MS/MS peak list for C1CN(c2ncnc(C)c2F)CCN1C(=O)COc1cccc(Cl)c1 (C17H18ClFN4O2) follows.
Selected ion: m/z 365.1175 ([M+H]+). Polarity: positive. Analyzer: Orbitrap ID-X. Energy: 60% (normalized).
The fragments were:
strong (>30%): 126.058 140.061 154.077
medium (5-30%): 68.049 83.072 112.043 127.066 128.061 152.061 153.069 195.103
